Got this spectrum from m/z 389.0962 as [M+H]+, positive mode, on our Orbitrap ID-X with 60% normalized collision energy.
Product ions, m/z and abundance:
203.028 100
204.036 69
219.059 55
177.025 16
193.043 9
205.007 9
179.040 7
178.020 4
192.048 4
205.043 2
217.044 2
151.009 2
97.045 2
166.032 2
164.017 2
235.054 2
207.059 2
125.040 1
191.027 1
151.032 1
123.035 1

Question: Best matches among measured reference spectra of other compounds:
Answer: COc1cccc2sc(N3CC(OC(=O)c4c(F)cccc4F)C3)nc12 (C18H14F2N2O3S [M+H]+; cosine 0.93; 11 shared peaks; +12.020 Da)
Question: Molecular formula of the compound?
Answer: C19H17FN2O4S
Question: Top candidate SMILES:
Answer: COc1cccc2sc(N3CC(OC(=O)COc4ccc(F)cc4)C3)nc12
